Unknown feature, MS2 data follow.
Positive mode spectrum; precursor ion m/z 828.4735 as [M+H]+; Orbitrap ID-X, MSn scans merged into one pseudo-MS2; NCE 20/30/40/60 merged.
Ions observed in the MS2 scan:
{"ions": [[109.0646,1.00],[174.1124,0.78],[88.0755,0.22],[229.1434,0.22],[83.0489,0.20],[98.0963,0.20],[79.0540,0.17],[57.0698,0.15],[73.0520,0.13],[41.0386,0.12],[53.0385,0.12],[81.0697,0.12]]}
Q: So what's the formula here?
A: C42H69NO15
Q: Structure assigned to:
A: josamycin
Q: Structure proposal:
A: COC1C(OC(C)=O)CC(=O)OC(C)CC=CC=CC(O)C(C)CC(CC=O)C1OC1OC(C)C(OC2CC(C)(O)C(OC(=O)CC(C)C)C(C)O2)C(N(C)C)C1O
